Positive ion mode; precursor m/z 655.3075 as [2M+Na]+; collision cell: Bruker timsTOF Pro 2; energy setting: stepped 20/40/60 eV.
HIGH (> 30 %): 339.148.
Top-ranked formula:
C18H21FN2O2
What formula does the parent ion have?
C36H42F2N4NaO4+
Identify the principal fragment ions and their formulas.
339.148 C18H21FN2NaO2+
